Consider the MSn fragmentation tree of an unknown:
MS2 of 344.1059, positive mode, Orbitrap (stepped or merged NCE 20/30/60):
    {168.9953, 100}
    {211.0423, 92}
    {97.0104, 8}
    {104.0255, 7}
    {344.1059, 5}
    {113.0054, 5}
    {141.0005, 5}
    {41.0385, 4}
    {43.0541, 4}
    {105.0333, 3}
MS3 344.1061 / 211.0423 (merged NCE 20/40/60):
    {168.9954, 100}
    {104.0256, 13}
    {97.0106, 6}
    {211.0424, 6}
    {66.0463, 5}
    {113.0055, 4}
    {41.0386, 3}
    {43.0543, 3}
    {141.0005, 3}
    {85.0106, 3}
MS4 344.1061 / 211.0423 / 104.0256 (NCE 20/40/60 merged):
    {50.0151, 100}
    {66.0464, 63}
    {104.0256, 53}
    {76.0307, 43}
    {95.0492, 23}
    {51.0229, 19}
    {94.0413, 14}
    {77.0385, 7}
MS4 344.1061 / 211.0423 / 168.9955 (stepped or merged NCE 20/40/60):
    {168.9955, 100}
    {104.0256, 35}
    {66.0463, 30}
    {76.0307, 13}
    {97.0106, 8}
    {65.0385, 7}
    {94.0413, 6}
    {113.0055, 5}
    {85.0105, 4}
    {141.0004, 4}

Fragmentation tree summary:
C17H18N3O3S+, minus C7H7N3 gives C10H11O3S+, minus C3H7O2S gives C7H4O+
C17H18N3O3S+, minus C7H7N3 gives C10H11O3S+, minus C3H6 gives C7H5O3S+
Fragmented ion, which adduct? [M+H]+. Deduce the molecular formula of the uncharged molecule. C17H17N3O3S. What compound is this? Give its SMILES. CCCS(=O)(=O)c1ccccc1C(=O)Nc1nc2ccccc2[nH]1. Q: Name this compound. N-(1H-1,3-benzodiazol-2-yl)-2-(propane-1-sulfonyl)benzamide.
